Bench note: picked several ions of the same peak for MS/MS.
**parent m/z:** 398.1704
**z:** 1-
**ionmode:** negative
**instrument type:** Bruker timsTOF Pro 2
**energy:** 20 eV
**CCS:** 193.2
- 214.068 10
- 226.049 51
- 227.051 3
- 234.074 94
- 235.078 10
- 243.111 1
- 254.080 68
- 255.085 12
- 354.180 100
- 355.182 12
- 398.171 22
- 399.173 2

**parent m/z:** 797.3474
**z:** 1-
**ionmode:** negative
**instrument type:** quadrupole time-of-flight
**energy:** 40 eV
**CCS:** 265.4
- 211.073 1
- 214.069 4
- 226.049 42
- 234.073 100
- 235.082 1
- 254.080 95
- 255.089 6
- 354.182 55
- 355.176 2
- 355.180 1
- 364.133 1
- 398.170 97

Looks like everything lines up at 399.1777 from 398.1704 as [M-H]-; 399.1773 from 797.3474 as [2M-H]- neutral.
1. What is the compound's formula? C19H24F3N3O3
2. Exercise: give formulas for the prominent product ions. from the [M-H]- precursor, 354.180 C18H23F3N3O-; 254.080 C13H11F3NO-; 234.074 C13H10F2NO-; 226.049 C11H7F3NO-
3. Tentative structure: CN1CCN(c2ccc(C(F)(F)F)cc2CNC(=O)C2(C(=O)O)CCC2)CC1
